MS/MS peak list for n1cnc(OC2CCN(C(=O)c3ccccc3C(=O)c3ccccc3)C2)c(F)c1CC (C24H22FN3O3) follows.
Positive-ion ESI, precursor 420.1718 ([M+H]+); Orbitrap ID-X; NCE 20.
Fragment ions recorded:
mass/charge:
143.0613 209.0596 278.1174 420.1712
RelativeIntensity:
12.1 100.0 63.1 5.9
